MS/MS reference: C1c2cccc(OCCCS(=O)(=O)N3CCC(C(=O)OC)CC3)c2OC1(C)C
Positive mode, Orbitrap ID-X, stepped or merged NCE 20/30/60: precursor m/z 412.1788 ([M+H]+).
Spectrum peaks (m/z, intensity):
82.065 12
135.044 23
163.075 19
177.091 26
178.053 48
205.122 33
248.095 100
412.179 12
